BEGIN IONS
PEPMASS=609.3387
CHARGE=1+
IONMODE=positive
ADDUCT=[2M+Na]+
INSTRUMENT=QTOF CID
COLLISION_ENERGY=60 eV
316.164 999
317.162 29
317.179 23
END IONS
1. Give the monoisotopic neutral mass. 293.1739
2. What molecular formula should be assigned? C15H23N3O3
3. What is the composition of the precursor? C30H46N6NaO6+
